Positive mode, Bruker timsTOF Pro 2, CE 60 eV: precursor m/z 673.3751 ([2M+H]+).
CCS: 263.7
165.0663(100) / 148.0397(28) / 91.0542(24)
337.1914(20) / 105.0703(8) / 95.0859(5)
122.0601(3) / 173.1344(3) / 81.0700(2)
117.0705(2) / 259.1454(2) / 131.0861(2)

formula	C21H24N2O2
fragments	165.0663 C8H9N2O2+; 148.0397 C8H6NO2+; 91.0542 C7H7+
smiles	NC(=O)c1cccc(C(=O)NCC2(c3ccccc3)CCCCC2)c1
